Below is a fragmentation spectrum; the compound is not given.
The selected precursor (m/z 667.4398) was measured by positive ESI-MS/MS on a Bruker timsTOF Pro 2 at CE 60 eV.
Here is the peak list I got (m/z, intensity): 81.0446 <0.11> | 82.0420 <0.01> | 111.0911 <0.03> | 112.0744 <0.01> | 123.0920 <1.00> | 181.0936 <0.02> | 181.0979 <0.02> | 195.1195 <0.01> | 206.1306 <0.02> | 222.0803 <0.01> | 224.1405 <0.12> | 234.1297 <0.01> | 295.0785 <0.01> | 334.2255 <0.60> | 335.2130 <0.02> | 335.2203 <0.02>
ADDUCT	[2M+H]+
FORMULA	C17H27N5O2
SMILES	CC(C)n1ccnc1CN1CCCN(C(=O)C2CCC(=O)N2)CC1
